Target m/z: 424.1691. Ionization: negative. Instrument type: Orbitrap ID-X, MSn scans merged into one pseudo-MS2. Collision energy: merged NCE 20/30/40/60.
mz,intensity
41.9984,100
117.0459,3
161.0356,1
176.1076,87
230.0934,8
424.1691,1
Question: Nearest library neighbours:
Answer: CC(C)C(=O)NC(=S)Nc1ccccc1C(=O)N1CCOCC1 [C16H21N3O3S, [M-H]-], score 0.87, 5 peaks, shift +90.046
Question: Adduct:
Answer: [M-H]-
Question: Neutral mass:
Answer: 425.1773
Question: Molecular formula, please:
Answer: C23H27N3O3S
Question: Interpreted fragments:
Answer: 176.1076 C11H14NO-, 41.9984 CNO-
Question: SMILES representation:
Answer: CC(C)(C)c1ccc(C(=O)NC(=S)Nc2ccccc2C(=O)N2CCOCC2)cc1
